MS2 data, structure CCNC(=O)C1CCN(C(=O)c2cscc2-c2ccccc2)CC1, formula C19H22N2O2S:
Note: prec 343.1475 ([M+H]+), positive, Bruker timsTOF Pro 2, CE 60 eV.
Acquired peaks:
moz: [115.055, 159.027, 187.022]
rel_int: [100, 28, 19]
CCS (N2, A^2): 180.7
